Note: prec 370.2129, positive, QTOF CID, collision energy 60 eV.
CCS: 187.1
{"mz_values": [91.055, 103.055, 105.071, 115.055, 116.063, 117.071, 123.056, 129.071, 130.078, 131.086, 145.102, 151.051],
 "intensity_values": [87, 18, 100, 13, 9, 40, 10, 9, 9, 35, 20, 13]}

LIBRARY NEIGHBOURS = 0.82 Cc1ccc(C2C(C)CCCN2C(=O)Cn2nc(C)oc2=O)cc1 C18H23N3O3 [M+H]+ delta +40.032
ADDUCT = [M+H]+
FORMULA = C21H27N3O3
SMILES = COCCn1nc(C(=O)N2CCCC(C)(c3ccccc3)CC2)ccc1=O
